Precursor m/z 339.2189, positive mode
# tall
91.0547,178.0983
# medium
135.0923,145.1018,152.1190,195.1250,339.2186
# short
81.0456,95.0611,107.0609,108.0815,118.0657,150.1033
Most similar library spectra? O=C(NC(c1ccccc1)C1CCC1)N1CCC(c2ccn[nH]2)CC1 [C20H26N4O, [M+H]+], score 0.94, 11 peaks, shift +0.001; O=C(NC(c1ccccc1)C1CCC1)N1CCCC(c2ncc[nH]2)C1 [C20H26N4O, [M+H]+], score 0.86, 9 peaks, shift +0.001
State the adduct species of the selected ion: [M+H]+
Candidate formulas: C17H27FN4O2 (-0.5 ppm), C20H26N4O (+2.8 ppm), C14H28F2N4O3 (-3.9 ppm); 24 CHNOPSFCl formulas within 10 ppm
Empirical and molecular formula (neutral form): C20H26N4O
Which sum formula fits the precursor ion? C20H27N4O+
Major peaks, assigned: 195.1250 C9H15N4O+, 178.0983 C9H12N3O+, 152.1190 C8H14N3+, 145.1018 C11H13+, 135.0923 C8H11N2+, 108.0815 C7H10N+, 107.0609 C6H7N2+, 91.0547 C7H7+
Is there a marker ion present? 91.0547 = benzyl/tropylium
Which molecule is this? N-[cyclobutyl(phenyl)methyl]-4-(1H-imidazol-4-yl)piperidine-1-carboxamide
Structure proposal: O=C(NC(c1ccccc1)C1CCC1)N1CCC(c2c[nH]cn2)CC1
Instrument: Bruker timsTOF Pro 2
Collision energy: stepped 20/40/60 eV
Collision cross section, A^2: 180.6
